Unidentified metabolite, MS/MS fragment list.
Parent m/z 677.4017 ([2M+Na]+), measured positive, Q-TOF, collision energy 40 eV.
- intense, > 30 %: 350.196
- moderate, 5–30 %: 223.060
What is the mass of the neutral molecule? 327.2059
Fragment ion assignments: 350.196 C18H25N5NaO+, 223.060 C10H8N4NaO+
Which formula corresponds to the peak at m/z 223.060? C10H8N4NaO+
Which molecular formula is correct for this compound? C18H25N5O
Structure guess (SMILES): CC(C)CC1CCN(C(=O)Nc2ccnn2Cc2ccccn2)C1
